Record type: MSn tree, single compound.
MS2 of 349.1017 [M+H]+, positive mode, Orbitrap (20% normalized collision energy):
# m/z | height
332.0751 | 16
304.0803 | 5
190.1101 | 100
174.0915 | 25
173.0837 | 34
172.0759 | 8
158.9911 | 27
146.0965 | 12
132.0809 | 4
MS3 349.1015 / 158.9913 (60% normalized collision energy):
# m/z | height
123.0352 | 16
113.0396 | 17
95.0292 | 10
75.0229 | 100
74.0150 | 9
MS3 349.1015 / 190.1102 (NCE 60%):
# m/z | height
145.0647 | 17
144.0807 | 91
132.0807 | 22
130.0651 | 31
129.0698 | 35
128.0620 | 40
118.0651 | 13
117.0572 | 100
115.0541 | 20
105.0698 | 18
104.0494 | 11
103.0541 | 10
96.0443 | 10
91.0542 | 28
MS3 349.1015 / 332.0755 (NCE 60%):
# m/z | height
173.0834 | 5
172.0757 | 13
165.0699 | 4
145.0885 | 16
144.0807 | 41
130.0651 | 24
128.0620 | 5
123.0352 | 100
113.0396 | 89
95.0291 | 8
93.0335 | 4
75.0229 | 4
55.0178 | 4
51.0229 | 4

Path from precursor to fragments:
C17H18FN2O3S+, minus C11H14N2O gives C6H4FO2S+
C17H18FN2O3S+, minus C6H4FO2S gives C11H14N2O+
C17H18FN2O3S+, minus H3N gives C17H15FNO3S+
Which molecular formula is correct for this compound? C17H17FN2O3S
Deduced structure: O=C1CCC(NS(=O)(=O)c2ccc(F)cc2)C(c2ccccc2)N1
